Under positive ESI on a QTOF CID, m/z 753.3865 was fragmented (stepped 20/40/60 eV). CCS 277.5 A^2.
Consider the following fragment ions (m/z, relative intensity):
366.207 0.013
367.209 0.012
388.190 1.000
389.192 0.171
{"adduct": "[2M+Na]+", "neutral_mass": "365.1991", "formula": "C23H27NO3", "precursor_ion": "C46H54N2NaO6+"}
